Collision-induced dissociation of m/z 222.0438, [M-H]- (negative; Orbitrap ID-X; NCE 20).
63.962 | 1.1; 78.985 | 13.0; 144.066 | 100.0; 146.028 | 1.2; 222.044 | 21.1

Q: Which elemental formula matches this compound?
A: C7H13NO5S
Q: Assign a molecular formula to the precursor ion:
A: C7H12NO5S-
Q: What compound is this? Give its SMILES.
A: COC1CC(C(=O)O)N(S(C)(=O)=O)C1
